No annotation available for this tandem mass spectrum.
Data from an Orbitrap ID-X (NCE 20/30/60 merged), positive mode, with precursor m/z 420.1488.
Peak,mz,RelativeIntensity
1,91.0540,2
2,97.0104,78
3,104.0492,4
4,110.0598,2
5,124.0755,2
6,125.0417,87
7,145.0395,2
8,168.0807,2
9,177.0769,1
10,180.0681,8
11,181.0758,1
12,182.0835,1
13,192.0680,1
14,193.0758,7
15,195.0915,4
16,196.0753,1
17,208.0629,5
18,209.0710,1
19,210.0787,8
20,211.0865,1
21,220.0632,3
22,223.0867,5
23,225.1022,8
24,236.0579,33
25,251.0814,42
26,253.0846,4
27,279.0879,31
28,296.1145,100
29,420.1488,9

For [M+H]+ the neutral molecule weighs 420.1488 - 1.0073 = 419.1415.
Elemental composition C22H21N5O2S (-0.2 ppm, RDBE 15), picked from 80 formulas within 5 ppm.
Main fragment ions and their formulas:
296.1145 C15H14N5O2+, loss of C7H8S
279.0879 C15H11N4O2+, loss of C7H11NS
125.0417 C7H9S+, loss of C15H13N5O2
97.0104 C5H5S+, loss of C17H17N5O2
With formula C22H21N5O2S, the structure that explains the spectrum is c1(OC)ccccc1-n1nnc(C(=O)NC(CC)c2cccs2)c1-c1ccccn1.
